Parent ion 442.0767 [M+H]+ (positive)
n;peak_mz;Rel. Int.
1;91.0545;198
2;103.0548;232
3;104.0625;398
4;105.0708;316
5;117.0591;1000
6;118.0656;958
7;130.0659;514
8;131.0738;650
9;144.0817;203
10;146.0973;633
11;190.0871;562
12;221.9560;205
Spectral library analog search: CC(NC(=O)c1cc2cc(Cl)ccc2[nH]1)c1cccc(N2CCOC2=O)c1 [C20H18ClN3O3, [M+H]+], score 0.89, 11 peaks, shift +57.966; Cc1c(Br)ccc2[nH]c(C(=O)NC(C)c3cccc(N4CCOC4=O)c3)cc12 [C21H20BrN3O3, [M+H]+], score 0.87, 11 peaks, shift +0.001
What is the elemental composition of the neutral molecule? C21H20BrN3O3
Which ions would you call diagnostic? 91.0545 = benzyl/tropylium
Molecular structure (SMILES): CC(c1cccc(N2CCOC2=O)c1)N(C)C(=O)c1cc2cc(Br)ccc2[nH]1
Instrument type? Bruker timsTOF Pro 2
CE: 60 eV
Collision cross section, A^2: 196.4
